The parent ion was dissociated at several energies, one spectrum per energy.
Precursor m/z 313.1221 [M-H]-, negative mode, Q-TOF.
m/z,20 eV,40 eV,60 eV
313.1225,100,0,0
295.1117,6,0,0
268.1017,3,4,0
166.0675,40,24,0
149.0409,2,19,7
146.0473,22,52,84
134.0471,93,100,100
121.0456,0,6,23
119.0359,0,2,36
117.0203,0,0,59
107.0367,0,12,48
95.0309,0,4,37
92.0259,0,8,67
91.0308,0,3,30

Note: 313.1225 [C15H14FN6O-] is the top peak at low CE, replaced by 134.0471 [C5H4N5-] once the energy is high.
FRAGMENTS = 166.0675 C9H9FNO-, 149.0409 C9H6FO-, 146.0473 C6H4N5-, 134.0471 C5H4N5-, 121.0456 C8H6F-, 119.0359 C5H3N4-, 117.0203 C5HN4-, 95.0309 C6H4F-
FORMULA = C15H15FN6O
SMILES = NC(=O)C(CNc1ncnc2[nH]ncc12)Cc1ccc(F)cc1
